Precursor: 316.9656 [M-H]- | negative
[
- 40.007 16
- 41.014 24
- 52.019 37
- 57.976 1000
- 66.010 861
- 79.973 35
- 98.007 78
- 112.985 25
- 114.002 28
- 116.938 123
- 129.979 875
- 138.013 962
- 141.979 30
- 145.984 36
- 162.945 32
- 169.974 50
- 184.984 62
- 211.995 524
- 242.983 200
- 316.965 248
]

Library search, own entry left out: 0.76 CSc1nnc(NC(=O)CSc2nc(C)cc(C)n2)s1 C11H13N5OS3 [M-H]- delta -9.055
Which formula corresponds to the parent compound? C9H10N4OS4
Enter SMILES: CSc1nnc(NC(=O)CSc2nc(C)cs2)s1
MS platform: Orbitrap ID-X, MSn scans merged into one pseudo-MS2
Energy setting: NCE 20/30/40/60 merged
